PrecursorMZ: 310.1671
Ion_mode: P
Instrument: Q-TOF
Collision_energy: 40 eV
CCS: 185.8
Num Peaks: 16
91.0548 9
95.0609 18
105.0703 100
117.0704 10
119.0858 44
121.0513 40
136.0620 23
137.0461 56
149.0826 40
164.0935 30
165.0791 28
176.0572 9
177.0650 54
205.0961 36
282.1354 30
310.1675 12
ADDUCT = [M+H]+
NEUTRAL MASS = 309.1590
CANDIDATE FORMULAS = C17H19N5O (+2.8 ppm), C13H25ClFN3O2 (-6.8 ppm), C14H23N5OS (-8.1 ppm), C11H24ClN5O3 (+9.9 ppm); 21 CHNOPSFCl formulas within 10 ppm
FORMULA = C17H19N5O
PRECURSOR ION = C17H20N5O+
FRAGMENTS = 177.0650 C7H7N5O+, 119.0858 C9H11+, 105.0703 C8H9+
DIAGNOSTIC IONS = 91.0548 = benzyl/tropylium
SMILES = CCNc1cnc(-c2noc(CCc3ccccc3C)n2)cn1
